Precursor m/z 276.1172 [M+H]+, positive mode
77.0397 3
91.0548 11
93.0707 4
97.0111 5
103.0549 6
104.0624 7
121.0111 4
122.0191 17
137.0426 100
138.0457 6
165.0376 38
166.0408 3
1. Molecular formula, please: C14H17N3OS
2. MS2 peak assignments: 165.0376 C9H9OS+, 137.0426 C8H9S+, 122.0191 C7H6S+
3. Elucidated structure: CSc1ccc(C)c(C(=O)Nc2[nH]nc(C)c2C)c1
4. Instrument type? Bruker timsTOF Pro 2
5. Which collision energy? 40 eV
6. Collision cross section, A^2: 166.5
